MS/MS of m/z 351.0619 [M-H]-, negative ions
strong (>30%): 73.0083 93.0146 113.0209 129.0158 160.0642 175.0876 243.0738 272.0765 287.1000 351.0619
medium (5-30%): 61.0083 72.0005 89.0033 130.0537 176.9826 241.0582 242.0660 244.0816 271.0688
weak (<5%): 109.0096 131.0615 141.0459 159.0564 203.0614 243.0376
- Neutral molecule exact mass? 352.0693
- Formula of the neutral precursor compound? C16H14F2N2O3S
- Product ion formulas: 175.0876 C10H11N2O-; 160.0642 C9H8N2O-; 113.0209 C6H3F2-; 93.0146 C6H2F-; 73.0083 C6H-
- Structure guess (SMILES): c1c(F)cc(S(=O)(=O)Nc2ccc3c(c2)CCC(=O)N3C)cc1F
- Instrument: Orbitrap ID-X, MSn scans merged into one pseudo-MS2
- CE: stepped or merged NCE 20/40/45/60
